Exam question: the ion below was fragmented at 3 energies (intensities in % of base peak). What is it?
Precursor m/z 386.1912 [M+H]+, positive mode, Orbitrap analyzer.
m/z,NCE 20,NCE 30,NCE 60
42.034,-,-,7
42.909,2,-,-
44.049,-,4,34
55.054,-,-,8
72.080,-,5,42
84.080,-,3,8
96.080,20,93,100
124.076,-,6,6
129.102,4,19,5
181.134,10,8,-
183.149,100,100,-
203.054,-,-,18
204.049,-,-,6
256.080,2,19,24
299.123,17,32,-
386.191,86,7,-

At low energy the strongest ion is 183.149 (C10H19N2O+), but at high energy 96.080 (C6H10N+) outgrows it.
From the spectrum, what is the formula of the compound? C16H22F3N7O. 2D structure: CCCNC(=O)CN1CCC(Nc2cc(C(F)(F)F)nc3ncnn23)CC1.
